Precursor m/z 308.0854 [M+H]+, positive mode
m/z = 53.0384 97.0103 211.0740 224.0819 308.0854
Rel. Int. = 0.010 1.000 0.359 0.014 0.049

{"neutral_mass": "307.0779", "formula": "C17H13N3OS", "groups": "aniline nitrogen; benzene ring; pyridine; thiophene", "smiles": "c1cncc(-c2nc3cc(NCc4cccs4)ccc3o2)c1", "instrument": "Orbitrap ID-X", "collision_energy": "45% (normalized)"}
